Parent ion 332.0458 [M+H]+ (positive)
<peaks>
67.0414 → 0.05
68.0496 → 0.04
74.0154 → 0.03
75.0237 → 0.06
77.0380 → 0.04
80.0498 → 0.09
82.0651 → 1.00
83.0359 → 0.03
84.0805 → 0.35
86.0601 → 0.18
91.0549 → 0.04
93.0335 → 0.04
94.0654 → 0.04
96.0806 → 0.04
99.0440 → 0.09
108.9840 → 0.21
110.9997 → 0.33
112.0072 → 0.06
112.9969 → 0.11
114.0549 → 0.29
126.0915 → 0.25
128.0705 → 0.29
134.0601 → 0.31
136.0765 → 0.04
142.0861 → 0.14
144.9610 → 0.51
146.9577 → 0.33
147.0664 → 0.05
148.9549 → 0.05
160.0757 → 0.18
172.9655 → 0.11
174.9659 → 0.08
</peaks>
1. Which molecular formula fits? C14H15Cl2NO4
2. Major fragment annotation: 144.9610 C6H3Cl2+; 134.0601 C8H8NO+; 128.0705 C6H10NO2+; 126.0915 C7H12NO+; 114.0549 C5H8NO2+; 110.9997 C6H4Cl+; 84.0805 C5H10N+; 82.0651 C5H8N+
3. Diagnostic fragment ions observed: 84.0805 = tetrahydropyridinium (piperidine type)
4. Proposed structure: O=C(O)C1CCN(C(=O)COc2cc(Cl)cc(Cl)c2)CC1
5. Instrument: Bruker timsTOF Pro 2
6. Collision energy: 60 eV
7. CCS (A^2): 179.3
